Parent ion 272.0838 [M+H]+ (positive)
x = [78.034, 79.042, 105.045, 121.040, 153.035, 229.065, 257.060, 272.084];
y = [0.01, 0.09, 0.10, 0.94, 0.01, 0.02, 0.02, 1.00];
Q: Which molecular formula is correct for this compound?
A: C14H10FN3O2
Q: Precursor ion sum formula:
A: C14H11FN3O2+
Q: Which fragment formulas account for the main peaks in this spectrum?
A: 79.042 C5H5N+
Q: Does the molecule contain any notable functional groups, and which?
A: methoxy, benzene ring, pyridine, aryl fluoride
Q: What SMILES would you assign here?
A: COc1ccc(-c2nc(-c3ccncc3)no2)c(F)c1
Q: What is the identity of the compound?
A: 4-[5-(2-fluoro-4-methoxyphenyl)-1,2,4-oxadiazol-3-yl]pyridine
Q: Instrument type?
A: Bruker timsTOF Pro 2
Q: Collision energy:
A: stepped 20/40/60 eV
Q: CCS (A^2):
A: 164.8
